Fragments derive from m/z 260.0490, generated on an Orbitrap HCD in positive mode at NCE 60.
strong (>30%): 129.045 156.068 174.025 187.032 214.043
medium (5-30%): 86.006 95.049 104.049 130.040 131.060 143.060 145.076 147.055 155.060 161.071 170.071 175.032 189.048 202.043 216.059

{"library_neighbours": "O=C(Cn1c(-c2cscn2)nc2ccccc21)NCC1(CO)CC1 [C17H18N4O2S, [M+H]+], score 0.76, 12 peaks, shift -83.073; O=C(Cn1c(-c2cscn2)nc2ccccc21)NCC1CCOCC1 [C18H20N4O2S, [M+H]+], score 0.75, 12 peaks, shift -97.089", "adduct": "[M+H]+", "formula": "C12H9N3O2S", "neutral_losses": "CH2O2 (formic acid (or H2O + CO)) to 214.043", "rdbe": "10", "groups": "benzene ring; imidazole; thiazole", "smiles": "O=C([O-])C[n+]1c(-c2cscn2)[nH]c2ccccc21"}
